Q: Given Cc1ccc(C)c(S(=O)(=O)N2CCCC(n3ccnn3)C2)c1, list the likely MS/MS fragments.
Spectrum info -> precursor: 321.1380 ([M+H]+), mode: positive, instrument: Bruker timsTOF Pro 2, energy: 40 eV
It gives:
x=77.039 y=4 = C6H5+
x=79.055 y=6
x=82.066 y=3 = C5H8N+
x=103.055 y=5 = C8H7+
x=105.071 y=100 = C8H9+
x=169.033 y=12 = C8H9O2S+
x=198.060 y=3 = C9H12NO2S+
CCS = 173.6
